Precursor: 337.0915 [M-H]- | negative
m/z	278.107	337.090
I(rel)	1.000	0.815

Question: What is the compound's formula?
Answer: C13H18N6OS2
Question: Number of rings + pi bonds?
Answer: 8
Question: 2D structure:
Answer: Cc1csc(N2CCN(CC(=O)Nc3nncs3)CC2C)n1
Question: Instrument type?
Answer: Bruker timsTOF Pro 2
Question: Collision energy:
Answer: 20/40/60 eV combined
Question: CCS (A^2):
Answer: 186.9
